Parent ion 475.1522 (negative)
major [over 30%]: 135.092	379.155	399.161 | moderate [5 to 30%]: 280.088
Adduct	[M+Cl]-
Formula	C24H23F3N4O
Precursor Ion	C24H23ClF3N4O-
Smiles	CC(C)c1ccc(NC(=O)c2c(-c3cc(F)ccc3F)ccnc2N2CCC(F)C2)cn1
Name	Nav1.1 activator 1
Instrument	Orbitrap ID-X
Collision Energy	NCE 60%
